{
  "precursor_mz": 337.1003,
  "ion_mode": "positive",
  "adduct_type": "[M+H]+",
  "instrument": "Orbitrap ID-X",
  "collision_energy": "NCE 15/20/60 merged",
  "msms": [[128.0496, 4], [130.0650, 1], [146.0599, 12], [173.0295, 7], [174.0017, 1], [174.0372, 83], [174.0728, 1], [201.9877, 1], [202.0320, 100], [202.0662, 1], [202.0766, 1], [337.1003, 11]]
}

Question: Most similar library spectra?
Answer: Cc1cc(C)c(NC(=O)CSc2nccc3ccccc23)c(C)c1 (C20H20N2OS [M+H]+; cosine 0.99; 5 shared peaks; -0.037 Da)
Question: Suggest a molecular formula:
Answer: C19H16N2O2S
Question: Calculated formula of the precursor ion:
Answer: C19H17N2O2S+
Question: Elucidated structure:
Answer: CC(=O)c1ccc(NC(=O)CSc2nccc3ccccc23)cc1
